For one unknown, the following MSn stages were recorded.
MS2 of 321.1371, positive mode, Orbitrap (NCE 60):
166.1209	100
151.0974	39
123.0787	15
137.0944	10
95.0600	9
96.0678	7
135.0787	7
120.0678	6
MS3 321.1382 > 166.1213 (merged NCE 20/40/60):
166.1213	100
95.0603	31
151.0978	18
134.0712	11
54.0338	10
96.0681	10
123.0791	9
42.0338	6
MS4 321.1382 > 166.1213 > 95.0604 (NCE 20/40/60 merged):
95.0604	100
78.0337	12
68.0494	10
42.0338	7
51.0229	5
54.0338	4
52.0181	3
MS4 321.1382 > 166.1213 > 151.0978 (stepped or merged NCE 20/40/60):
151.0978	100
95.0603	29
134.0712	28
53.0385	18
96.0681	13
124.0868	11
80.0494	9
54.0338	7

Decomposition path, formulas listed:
C15H21N4O2S+ -(C7H7O2S)-> C8H14N4+ -(CH3)-> C7H11N4+
Adduct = [M+H]+
Formula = C15H20N4O2S
Smiles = N(C)(C)c1nc(C)c(NS(=O)(=O)Cc2ccccc2)c(C)n1
